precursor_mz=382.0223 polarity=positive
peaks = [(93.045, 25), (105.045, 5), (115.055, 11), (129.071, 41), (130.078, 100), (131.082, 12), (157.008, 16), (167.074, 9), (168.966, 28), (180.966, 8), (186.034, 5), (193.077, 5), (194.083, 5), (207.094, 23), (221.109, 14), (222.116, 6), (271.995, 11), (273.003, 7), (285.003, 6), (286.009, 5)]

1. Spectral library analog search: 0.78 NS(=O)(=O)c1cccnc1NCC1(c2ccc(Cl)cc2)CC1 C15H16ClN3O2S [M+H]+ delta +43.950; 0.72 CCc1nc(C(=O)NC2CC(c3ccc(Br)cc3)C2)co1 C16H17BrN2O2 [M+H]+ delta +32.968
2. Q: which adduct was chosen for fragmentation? [M+H]+
3. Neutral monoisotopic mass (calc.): 381.0147
4. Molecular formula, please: C15H16BrN3O2S
5. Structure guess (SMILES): NS(=O)(=O)c1cccnc1NCC1(c2ccccc2Br)CC1
6. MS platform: Bruker timsTOF Pro 2
7. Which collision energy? 40 eV
8. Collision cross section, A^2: 170.8
